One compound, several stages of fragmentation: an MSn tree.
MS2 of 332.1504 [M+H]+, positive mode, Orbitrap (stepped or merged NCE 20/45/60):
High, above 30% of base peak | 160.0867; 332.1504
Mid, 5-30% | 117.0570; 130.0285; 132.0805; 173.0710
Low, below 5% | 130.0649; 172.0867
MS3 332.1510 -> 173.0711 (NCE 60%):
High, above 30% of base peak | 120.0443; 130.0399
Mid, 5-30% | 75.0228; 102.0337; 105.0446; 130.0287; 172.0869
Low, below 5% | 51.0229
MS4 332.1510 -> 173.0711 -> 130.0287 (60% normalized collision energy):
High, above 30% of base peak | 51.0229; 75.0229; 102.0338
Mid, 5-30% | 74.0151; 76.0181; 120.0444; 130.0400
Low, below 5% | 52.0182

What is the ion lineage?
C19H18N5O+ -(C9H9N3)-> C10H9N2O+ -(C2H5N)-> C8H4NO+
Question: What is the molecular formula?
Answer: C19H17N5O
Question: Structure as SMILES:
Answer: Cc1cc(-c2ccncc2)nn1CCNC(=O)c1cccc(C#N)c1
